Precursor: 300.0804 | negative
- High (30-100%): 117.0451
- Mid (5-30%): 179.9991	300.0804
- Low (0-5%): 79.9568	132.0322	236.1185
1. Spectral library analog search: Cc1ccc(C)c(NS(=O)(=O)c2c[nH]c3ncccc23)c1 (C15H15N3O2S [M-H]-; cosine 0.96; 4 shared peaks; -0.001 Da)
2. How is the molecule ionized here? [M-H]-
3. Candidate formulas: C12H13F2N3O4 (+0.9 ppm), C15H15N3O2S (-2.7 ppm), C16H16NO3P (+3.0 ppm); 21 CHNOPSFCl formulas within 5 ppm
4. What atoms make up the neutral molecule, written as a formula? C15H15N3O2S
5. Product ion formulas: 179.9991 C7H4N2O2S-, 117.0451 C7H5N2-
6. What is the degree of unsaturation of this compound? 10
7. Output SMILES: CCc1cccc(NS(=O)(=O)c2c[nH]c3ncccc23)c1
8. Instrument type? Orbitrap ID-X
9. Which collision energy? NCE 30%
